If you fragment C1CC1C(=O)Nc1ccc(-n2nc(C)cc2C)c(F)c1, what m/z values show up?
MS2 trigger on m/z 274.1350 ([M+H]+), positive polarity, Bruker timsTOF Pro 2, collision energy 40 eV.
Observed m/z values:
138.072|0.21 = C8H9FN+
145.077|0.50
148.056|0.22 = C9H7FN+
150.060|0.55
163.068|0.29
165.083|0.44
166.079|0.61
186.103|0.28
191.086|0.22
192.057|0.17
205.102|0.27
206.109|1.00 = C11H13FN3+
207.093|0.19
232.088|0.32 = C12H11FN3O+
234.105|0.17 = C12H13FN3O+
274.136|0.40 = C15H17FN3O+
